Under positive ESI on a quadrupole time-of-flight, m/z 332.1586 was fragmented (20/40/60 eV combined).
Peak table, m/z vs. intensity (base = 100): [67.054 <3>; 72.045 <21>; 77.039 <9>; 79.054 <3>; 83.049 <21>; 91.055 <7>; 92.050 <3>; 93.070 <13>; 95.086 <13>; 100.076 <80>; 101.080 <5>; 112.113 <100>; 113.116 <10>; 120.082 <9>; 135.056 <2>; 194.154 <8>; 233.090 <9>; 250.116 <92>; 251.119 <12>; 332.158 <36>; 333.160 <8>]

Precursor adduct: [M+H]+. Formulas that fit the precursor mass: C18H22FN3S (-1.6 ppm), C15H20F3N3O2 (+1.7 ppm), C9H25N5O6S (-3.7 ppm), C12H24F3N3O2S (-8.5 ppm); 43 CHNOPSFCl formulas within 10 ppm. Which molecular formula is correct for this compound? C15H20F3N3O2. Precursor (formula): C15H21F3N3O2+. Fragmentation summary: 250.116 C10H15F3N3O+, 112.113 C7H14N+, 100.076 C5H10NO+, 83.049 C5H7O+, 72.045 C3H6NO+. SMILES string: C1CC(C(=O)NC2(c3noc(C(F)(F)F)n3)CCCCCC2)C1.
